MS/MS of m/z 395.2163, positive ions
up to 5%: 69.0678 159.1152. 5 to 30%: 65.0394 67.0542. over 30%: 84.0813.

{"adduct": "[M+Na]+", "formula": "C19H28N6O2", "fragments": "84.0813 C5H10N+, 67.0542 C5H7+, 65.0394 C5H5+", "groups": "urea, pyrazole", "name": "1-[1-(1-cyclopropylethyl)-1H-pyrazol-4-yl]-3-{1-[5-(propan-2-yl)-1,2,4-oxadiazol-3-yl]cyclopentyl}urea", "smiles": "CC(C)c1nc(C2(NC(=O)Nc3cnn(C(C)C4CC4)c3)CCCC2)no1", "instrument": "Bruker timsTOF Pro 2", "collision_energy": "60 eV", "ccs": "206.6"}
